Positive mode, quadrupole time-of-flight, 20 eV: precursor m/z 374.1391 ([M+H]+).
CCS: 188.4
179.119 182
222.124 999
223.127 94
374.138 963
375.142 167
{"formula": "C18H20ClN5O2", "fragments": "179.119 C10H15N2O+", "smiles": "CCn1ccnc1C1OCCCC1Nc1nc(-c2cccc(Cl)c2)no1"}
